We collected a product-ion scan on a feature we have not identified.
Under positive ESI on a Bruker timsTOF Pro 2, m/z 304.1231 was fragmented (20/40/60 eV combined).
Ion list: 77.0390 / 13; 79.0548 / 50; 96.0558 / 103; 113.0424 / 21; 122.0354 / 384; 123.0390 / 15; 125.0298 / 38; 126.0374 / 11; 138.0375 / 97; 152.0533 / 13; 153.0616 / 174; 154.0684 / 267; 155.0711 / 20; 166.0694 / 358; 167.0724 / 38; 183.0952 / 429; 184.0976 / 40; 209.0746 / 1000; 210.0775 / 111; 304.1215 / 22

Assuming [M+H]+, what neutral mass results? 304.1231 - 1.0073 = 303.1158 Da.
Within 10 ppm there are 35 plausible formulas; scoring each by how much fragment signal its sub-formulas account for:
C14H17N5OS +1.5 ppm, 98%
C11H18FN5O2S -2.3 ppm, 95%
C12H22N3O2PS -4.0 ppm, 95%
C11H21N5OS2 -9.7 ppm, 93%
Selected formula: C14H17N5OS (error +1.5 ppm, RDBE 9).
Main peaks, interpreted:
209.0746 C10H13N2OS+, loss of C4H5N3
183.0952 C9H15N2S+, loss of C5H3N3O
166.0694 C9H12NS+, loss of C5H6N4O
154.0684 C8H12NS+, loss of C6H6N4O
153.0616 C8H11NS+, loss of C6H7N4O
122.0354 C5H4N3O+, loss of C9H14N2S
96.0558 C4H6N3+, loss of C10H12N2OS
The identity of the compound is O=C(NCCc1nc2c(s1)CCCC2)Nc1cccnn1, formula C14H17N5OS.
